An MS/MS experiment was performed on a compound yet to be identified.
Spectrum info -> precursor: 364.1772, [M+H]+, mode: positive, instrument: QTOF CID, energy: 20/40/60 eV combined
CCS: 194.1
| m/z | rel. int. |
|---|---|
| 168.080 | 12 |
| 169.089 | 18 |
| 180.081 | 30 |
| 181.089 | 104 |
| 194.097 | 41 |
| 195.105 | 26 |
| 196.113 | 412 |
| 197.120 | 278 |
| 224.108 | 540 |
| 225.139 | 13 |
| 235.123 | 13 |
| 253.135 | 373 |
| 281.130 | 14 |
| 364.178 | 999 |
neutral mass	363.1695
formula	C20H21N5O2
rdbe	13
groups	amide, benzene ring, pyridine, pyrazole
smiles	Cc1ccc2nc3c(c(C(=O)NCC(=O)Nc4cn[nH]c4)c2c1)CCCC3
name	2-[(7-methyl-1,2,3,4-tetrahydroacridin-9-yl)formamido]-N-(1H-pyrazol-4-yl)acetamide
